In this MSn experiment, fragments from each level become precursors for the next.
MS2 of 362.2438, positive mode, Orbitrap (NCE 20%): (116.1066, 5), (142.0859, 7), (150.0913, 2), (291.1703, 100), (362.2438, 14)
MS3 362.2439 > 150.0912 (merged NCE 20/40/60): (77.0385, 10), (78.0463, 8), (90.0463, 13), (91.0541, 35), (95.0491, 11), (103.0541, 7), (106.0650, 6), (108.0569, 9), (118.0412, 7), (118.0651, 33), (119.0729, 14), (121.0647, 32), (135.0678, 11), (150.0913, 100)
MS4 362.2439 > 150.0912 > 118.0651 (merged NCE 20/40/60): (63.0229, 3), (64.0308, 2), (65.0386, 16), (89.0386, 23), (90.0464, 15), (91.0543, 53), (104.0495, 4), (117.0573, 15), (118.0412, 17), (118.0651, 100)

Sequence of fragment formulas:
C20H32N3O3+ -(C11H20N2O2)-> C9H12NO+ -(CH4O)-> C8H8N+
{"adduct": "[M+H]+", "formula": "C20H31N3O3", "smiles": "COc1ccc(C(CNC(=O)N2CCOC(C)(C)C2)N2CCCC2)cc1"}
